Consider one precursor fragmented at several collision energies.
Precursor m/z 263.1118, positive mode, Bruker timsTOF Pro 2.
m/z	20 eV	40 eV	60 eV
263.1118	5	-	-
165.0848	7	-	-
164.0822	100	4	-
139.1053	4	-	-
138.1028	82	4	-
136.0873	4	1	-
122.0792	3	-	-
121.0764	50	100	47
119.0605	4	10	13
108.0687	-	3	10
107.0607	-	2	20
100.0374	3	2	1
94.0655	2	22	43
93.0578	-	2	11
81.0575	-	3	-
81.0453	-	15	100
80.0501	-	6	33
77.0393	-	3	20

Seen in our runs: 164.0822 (C8H10N3O+) tops the low-energy scan, 81.0453 (C4H5N2+) tops the high-energy scan.
Determine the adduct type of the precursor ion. [M+H]+
Write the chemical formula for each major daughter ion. 164.0822 C8H10N3O+; 138.1028 C7H12N3+; 121.0764 C7H9N2+; 119.0605 C7H7N2+; 107.0607 C6H7N2+; 94.0655 C6H8N+; 81.0453 C4H5N2+
Best-fit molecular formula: C10H13F3N4O
Give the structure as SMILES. O=C(NCC(F)(F)F)N1CCCC1c1ccn[nH]1
